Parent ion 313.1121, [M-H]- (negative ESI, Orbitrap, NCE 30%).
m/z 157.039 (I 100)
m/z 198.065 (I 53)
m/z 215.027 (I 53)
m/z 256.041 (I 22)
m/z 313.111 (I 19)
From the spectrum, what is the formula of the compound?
C16H18N4OS
Enter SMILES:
CC(C)CNc1nc(C(=O)Nc2cccc3[nH]ccc23)cs1
